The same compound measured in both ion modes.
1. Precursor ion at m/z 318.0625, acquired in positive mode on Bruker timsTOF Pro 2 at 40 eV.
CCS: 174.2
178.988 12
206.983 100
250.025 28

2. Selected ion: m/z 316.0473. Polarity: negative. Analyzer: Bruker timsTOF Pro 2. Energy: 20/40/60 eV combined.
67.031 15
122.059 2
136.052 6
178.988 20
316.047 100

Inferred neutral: 317.0552 from 318.0625 as [M+H]+; 317.0546 from 316.0473 as [M-H]-
State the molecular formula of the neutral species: C13H11ClF3N3O. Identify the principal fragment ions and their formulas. from the [M+H]+ precursor, 250.025 C10H8ClF3NO+, 206.983 C8H3ClF3O+, 178.988 C7H3ClF3+. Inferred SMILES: O=C(NCCn1ccnc1)c1cc(Cl)cc(C(F)(F)F)c1.
